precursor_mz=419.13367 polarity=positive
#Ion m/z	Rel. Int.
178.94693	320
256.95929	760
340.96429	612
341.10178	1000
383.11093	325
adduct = [M+H-H2O]+
neutral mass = 436.1369
candidate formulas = C21H24O10 (0.0 ppm), C15H23ClF2N8OS (-0.6 ppm), C19H27Cl2F5O (+2.4 ppm); 123 CHNOPSFCl formulas within 5 ppm
formula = C21H24O10
neutral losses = H4O2 (two waters) to 383.11093
rdbe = 10
class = Phenylpropanoids and polyketides / Linear 1,3-diarylpropanoids
np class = Shikimates and Phenylpropanoids > Flavonoids > Chalcones
groups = ketone, phenol, alcohol, benzene ring
smiles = O=C(CCc1ccc(O)cc1)c1c(O)cc(O)c(C2OC(CO)C(O)C(O)C2O)c1O
name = Nothofagin
main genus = Aspalathus
instrument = Orbitrap ID-X
collision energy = 15% (normalized)
